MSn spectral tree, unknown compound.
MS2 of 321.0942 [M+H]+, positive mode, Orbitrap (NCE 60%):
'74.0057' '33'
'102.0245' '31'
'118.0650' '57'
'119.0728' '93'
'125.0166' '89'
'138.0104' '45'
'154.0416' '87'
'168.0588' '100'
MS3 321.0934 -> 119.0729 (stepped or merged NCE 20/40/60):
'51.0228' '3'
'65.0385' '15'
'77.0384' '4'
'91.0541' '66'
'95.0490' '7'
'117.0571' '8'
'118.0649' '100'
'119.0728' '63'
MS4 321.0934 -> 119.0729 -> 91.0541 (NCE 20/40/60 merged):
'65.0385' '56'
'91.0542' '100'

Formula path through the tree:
C15H18ClN4S+ -(C7H9ClN3S)-> C8H9N+ -(CH2N)-> C7H7+
Q: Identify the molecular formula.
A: C15H17ClN4S
Q: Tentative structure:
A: Clc1cccc(N2CCN(c3nnc(C4CC4)s3)CC2)c1
Q: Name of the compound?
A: 1-(3-chlorophenyl)-4-(5-cyclopropyl-1,3,4-thiadiazol-2-yl)piperazine
